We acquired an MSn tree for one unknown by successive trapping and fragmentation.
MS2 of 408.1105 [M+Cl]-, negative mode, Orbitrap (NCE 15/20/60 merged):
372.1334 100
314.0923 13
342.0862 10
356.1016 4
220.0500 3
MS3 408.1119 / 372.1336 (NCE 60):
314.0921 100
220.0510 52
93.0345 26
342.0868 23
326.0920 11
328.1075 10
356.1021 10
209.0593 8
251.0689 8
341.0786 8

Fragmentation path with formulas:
C22H19ClN3O3-, minus ClH gives C22H18N3O3-
Which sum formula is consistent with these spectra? C22H19N3O3. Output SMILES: COc1cc2ncnc(Nc3ccc(Oc4ccccc4)cc3)c2cc1OC.
